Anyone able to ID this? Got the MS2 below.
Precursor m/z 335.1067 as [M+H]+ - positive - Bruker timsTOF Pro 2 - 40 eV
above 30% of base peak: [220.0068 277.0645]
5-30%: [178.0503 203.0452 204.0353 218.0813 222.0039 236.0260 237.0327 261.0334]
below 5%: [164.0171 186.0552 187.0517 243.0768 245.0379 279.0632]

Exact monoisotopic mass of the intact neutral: 334.0987
Main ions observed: 277.0645 C13H13N2O3S+; 261.0334 C12H9N2O3S+; 243.0768 C13H11N2O3+; 237.0327 C10H9N2O3S+; 236.0260 C10H8N2O3S+; 220.0068 C10H6NO3S+; 204.0353 C10H8N2OS+; 203.0452 C10H7N2O3+
m/z 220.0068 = C10H6NO3S+
Assign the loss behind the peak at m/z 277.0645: C3H6O
What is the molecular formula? C16H18N2O4S
rdbe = 9
Which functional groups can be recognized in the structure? ester; alcohol; methoxy; thioether; benzene ring; pyrimidine
Report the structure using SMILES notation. C=CCSc1nc2cc(C(=O)OC)ccc2c(=O)n1CC(C)O
